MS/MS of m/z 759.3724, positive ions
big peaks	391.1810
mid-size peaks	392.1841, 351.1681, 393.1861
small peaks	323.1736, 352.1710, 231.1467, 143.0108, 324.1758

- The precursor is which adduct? [2M+Na]+
- What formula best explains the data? C19H26F2N2O3
- MS2 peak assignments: 351.1681 C19H24N2NaO3+; 231.1467 C12H20N2NaO+
- 2D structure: CC(C)(C)C1CCN(C(=O)CNC(=O)c2ccccc2OC(F)F)CC1
- Which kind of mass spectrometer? Bruker timsTOF Pro 2
- Which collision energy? 60 eV
- Collision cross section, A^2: 275.7
